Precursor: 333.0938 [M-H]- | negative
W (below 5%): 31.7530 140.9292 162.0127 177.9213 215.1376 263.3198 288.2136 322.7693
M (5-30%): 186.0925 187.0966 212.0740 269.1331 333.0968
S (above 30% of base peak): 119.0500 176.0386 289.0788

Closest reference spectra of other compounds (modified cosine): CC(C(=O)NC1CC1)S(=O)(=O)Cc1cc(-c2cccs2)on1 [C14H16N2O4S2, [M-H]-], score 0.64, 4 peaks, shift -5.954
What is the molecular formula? C16H18N2O4S
Which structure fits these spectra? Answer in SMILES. CC(C(=O)NC1CC1)S(=O)(=O)Cc1cc(-c2ccccc2)on1
Instrument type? Bruker timsTOF Pro 2
CE: 20 eV
Collision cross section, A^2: 186.9
